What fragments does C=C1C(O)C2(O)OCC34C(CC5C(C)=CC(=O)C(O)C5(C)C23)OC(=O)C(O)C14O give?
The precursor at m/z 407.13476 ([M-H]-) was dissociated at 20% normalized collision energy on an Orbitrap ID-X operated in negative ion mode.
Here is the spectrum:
strong (>30%): 343.11752 299.12799
medium (5-30%): 389.12210 345.13315 315.12289 125.02438
weak (<5%): 281.11749 99.04515
